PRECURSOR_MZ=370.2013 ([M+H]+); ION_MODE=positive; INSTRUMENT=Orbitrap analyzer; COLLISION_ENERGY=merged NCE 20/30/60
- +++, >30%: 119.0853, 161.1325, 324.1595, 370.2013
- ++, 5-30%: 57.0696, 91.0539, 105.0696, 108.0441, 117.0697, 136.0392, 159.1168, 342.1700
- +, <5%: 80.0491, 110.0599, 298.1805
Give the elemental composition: C22H27NO4. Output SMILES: CCOC(=O)c1cc(NC(=O)C(C)c2ccc(CC(C)C)cc2)ccc1O. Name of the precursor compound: ethyl 2-hydroxy-5-{[2-(4-isobutylphenyl)propanoyl]amino}benzoate.
